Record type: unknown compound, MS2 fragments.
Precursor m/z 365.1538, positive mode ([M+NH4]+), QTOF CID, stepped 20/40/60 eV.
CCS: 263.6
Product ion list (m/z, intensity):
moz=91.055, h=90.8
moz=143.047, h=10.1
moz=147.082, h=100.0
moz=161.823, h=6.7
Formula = C18H21NO4S
Groups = methoxy; sulfonamide; benzene ring
Smiles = COc1ccc(C)cc1S(=O)(=O)NCC1CCOc2ccccc21
